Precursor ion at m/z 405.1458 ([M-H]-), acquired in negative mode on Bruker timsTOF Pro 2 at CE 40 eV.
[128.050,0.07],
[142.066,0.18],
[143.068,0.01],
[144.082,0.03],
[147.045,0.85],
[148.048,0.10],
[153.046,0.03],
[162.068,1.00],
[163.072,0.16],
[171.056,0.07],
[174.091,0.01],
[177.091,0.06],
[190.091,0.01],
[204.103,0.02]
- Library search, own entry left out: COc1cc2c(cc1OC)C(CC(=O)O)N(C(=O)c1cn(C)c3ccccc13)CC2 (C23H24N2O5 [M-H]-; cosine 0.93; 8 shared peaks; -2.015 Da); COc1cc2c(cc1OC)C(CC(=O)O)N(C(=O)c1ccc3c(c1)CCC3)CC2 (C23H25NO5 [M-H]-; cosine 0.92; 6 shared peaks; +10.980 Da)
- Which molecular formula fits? C23H22N2O5
- Output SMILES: c1(OC)cc2c(cc1OC)CCN(C(=O)c1ccc3ccccc3n1)C2CC(=O)O
